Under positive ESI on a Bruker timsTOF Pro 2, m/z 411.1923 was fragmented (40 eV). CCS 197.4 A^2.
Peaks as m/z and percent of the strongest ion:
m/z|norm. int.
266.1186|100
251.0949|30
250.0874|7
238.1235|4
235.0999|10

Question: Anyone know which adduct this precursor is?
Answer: [M+H]+
Question: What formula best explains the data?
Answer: C23H26N2O5
Question: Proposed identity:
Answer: rac-3-[2-(2,4-dimethoxyphenyl)-1H-indol-3-yl]-N-[(3R,4R)-4-hydroxyoxolan-3-yl]propanamide
Question: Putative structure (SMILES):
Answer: COc1ccc(-c2[nH]c3ccccc3c2CCC(=O)NC2COCC2O)c(OC)c1
